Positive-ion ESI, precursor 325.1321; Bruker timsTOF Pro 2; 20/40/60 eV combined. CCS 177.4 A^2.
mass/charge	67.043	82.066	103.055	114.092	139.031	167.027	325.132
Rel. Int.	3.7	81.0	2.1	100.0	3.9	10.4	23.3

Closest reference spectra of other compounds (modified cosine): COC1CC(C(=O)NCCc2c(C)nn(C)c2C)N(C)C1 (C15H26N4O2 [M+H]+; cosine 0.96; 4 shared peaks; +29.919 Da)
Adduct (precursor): [M+H]+
Anyone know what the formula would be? C16H21ClN2O3
Fragment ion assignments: 167.027 C9H8ClO+; 114.092 C6H12NO+; 82.066 C5H8N+
Propose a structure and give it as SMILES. O=C(NCc1cc(Cl)cc2c1OCC2)C1CC(OC)CN1C
